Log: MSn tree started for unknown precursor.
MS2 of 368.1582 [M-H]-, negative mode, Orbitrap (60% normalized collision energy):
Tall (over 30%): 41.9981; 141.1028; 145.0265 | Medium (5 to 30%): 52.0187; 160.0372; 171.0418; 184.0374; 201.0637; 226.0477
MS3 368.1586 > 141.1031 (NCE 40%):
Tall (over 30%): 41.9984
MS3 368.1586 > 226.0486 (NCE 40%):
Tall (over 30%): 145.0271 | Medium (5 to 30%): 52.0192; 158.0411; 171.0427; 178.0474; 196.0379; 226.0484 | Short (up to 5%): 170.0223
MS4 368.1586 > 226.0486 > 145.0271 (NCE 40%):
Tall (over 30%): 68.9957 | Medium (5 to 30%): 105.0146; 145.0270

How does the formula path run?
C18H21F3N3O2- -(C11H8F3NO)-> C7H13N2O-
C18H21F3N3O2- -(C7H14N2O)-> C11H7F3NO- -(C4H3NO)-> C7H4F3-
Formula	C18H22F3N3O2
Smiles	FC(F)(F)c1cccc(N2CC(NC(=O)CCC3CCNC3)CC2=O)c1
